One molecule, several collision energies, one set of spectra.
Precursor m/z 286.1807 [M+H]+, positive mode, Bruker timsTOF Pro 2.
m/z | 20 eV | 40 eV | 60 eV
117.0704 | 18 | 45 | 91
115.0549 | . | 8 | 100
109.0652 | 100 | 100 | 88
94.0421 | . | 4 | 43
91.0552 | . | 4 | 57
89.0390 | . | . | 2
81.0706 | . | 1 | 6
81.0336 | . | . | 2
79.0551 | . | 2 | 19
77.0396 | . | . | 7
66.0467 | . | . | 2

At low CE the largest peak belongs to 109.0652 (C7H9O+); by high CE, 115.0549 (C9H7+) is largest.
{"fragments": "117.0704 C9H9+; 115.0549 C9H7+; 109.0652 C7H9O+; 94.0421 C6H6O+; 91.0552 C7H7+; 79.0551 C6H7+", "formula": "C18H23NO2", "smiles": "CCc1ccc(CN(CCO)C2CCc3ccccc32)o1"}
